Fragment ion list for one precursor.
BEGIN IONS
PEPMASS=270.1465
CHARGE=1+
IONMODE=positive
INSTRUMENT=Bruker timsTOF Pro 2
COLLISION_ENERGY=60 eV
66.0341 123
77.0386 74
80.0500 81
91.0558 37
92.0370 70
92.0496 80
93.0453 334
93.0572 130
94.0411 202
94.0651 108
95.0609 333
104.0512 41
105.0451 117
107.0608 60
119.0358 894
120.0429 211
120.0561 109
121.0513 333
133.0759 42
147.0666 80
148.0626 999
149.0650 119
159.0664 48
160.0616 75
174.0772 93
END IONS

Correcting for [M+H]+, the parent compound comes out at 270.1465 - 1.0073 = 269.1392 Da.
Of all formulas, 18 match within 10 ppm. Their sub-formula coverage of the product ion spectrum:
C13H15N7 +1.2 ppm, 98%
C9H20FN3O5 +1.9 ppm, 58%
C10H16FN7O -3.0 ppm, 96%
C12H19N3O4 +6.2 ppm, 98%
Coverage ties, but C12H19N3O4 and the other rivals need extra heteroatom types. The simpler C13H15N7 is right (+1.2 ppm; RDBE 10).
Top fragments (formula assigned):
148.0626 C6H6N5+, loss of C7H10N2
121.0513 C5H5N4+, loss of C8H11N3
120.0561 C6H6N3+, loss of C7H10N4
119.0358 C5H3N4+, loss of C8H13N3
105.0451 C6H5N2+, loss of C7H11N5
95.0609 C5H7N2+, loss of C8H9N5
93.0572 C6H7N+, loss of C7H9N6
93.0453 C5H5N2+, loss of C8H11N5
66.0341 C4H4N+, loss of C9H12N6
It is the C13H15N7 compound drawn as Cn1cc(C2CCN(c3ncnc4[nH]ncc34)C2)cn1.
